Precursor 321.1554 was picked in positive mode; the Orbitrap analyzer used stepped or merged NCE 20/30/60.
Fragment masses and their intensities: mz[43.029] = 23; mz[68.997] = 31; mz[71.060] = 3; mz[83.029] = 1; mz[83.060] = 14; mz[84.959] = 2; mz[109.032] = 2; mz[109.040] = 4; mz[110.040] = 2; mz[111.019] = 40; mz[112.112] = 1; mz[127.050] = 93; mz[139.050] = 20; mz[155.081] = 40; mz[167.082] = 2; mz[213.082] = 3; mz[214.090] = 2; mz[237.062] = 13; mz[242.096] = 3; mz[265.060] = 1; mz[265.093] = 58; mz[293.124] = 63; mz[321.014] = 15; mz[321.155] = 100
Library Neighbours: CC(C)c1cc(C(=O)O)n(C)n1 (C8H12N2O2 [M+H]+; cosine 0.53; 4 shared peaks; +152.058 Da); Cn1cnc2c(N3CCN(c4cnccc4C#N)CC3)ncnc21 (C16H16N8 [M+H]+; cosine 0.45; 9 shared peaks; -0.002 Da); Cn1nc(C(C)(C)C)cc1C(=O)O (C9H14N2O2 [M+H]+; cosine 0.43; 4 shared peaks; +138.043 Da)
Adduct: [M+H]+
Candidate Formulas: C15H20N4O4 (-1.0 ppm), C11H24F3N2O3P (+1.4 ppm), C10H21ClN8O2 (+1.6 ppm), C12H21FN4O5 (-4.6 ppm), C8H17F5N8 (-4.7 ppm); 16 CHNOPSFCl formulas within 5 ppm
Formula: C15H20N4O4
Groups: ester, pyrazole, pyrimidine
Smiles: CCOC(=O)c1cnn(-c2nc(OCC)cc(OCC)n2)c1C
Name: ethyl 1-(4,6-diethoxy-2-pyrimidinyl)-5-methyl-1H-pyrazole-4-carboxylate
